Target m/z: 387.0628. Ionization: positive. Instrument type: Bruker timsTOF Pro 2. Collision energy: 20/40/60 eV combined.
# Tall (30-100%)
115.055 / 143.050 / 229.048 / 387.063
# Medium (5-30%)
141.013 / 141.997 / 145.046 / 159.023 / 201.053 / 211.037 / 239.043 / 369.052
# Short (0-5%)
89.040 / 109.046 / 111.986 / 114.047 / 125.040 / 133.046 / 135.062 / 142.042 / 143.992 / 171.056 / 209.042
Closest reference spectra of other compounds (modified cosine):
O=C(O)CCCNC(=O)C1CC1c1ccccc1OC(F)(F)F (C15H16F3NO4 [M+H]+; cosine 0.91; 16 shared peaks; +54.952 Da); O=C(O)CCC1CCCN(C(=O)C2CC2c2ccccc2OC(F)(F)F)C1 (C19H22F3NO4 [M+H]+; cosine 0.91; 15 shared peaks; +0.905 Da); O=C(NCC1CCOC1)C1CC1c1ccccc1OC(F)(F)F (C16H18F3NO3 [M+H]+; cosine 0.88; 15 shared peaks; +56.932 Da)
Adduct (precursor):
[M+H]+
Elemental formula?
C16H13F3N2O4S
What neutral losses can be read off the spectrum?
H2O (water) to 369.052
How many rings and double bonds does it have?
10
What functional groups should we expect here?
carboxylic acid; amide; benzene ring; thiazole; trifluoromethyl
Compound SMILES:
O=C(O)c1csc(CNC(=O)C2CC2c2ccccc2OC(F)(F)F)n1
